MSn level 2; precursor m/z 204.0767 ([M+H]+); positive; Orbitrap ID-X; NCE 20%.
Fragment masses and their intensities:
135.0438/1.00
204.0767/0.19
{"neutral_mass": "203.0695", "formula": "C10H9N3O2", "fragments": "135.0438 C8H7O2+", "smiles": "O=C(O)c1cccc(Cn2cncn2)c1"}
